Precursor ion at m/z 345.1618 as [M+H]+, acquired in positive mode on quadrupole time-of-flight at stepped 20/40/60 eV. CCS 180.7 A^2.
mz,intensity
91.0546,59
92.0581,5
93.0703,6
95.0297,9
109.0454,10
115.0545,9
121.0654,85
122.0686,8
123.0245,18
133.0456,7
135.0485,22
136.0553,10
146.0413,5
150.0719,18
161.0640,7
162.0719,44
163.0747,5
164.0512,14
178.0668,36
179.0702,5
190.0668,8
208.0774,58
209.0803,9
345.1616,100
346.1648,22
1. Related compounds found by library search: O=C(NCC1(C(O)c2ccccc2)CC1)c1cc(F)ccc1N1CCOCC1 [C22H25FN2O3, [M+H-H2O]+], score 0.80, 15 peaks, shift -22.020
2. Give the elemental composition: C19H21FN2O3
3. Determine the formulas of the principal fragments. 208.0774 C11H11FNO2+; 178.0668 C10H9FNO+; 164.0512 C9H7FNO+; 162.0719 C10H9FN+; 150.0719 C9H9FN+; 135.0485 C8H6FN+; 123.0245 C7H4FO+; 91.0546 C7H7+
4. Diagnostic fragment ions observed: 109.0454 = fluorobenzyl; 91.0546 = benzyl/tropylium
5. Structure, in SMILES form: COc1ccccc1CNC(=O)c1cc(F)ccc1N1CCOCC1
